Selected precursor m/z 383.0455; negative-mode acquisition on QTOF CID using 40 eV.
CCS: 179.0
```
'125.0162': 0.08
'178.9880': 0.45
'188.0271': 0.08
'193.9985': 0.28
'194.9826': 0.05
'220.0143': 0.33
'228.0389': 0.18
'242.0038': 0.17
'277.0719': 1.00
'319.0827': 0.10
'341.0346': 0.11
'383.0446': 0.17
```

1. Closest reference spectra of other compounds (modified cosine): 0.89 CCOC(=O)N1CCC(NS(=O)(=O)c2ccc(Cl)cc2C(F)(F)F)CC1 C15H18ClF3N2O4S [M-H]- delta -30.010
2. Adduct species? [M-H]-
3. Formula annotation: C14H16ClF3N2O3S
4. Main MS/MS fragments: 341.0346 C12H13ClF3N2O2S-; 242.0038 C10H9ClNO2S-; 178.9880 C7H3ClF3-
5. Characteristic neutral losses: C2H2O (ketene) to 341.0346
6. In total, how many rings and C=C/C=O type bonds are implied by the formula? 6
7. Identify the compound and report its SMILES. CC(=O)N1CCC(NS(=O)(=O)c2ccc(Cl)cc2C(F)(F)F)CC1
